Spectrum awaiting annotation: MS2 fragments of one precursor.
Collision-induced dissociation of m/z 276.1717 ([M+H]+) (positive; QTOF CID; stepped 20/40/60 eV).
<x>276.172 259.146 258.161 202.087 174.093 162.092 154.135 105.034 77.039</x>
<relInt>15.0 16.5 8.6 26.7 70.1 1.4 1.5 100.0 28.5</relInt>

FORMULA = C15H21N3O2
SMILES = NCCCNC(=O)C1CCCN1C(=O)c1ccccc1
NAME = N-(3-aminopropyl)-1-benzoylpyrrolidine-2-carboxamide
